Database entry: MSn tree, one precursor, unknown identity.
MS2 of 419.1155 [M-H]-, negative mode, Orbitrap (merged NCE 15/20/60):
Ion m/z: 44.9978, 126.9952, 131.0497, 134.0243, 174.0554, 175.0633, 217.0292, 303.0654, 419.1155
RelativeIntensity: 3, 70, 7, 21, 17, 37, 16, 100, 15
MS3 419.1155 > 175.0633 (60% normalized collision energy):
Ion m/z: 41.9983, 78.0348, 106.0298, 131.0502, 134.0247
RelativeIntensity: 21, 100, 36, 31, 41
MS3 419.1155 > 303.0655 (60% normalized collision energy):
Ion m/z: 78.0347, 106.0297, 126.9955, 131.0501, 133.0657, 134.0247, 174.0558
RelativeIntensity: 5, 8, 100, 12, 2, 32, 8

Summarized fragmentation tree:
C24H20ClN2O3- -(C8H6N)-> C16H14ClNO3-
- Write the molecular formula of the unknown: C24H21ClN2O3
- Structure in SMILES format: C(=O)(Nc1ccc(OCc2ccc(C#N)cc2)cc1)C(C)(C)Oc1ccc(Cl)cc1
- Compound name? AMPK activator 4
